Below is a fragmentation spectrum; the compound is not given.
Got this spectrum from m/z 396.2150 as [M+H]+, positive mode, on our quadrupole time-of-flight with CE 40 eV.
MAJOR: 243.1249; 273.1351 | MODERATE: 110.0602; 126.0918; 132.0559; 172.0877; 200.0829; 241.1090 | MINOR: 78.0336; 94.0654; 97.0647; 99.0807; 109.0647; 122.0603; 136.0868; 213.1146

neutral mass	395.2070
formula	C20H25N7O2
smiles	COC1(c2nc(-c3ccccn3)no2)CCN(Cc2nnc(C)n2C2CC2)CC1
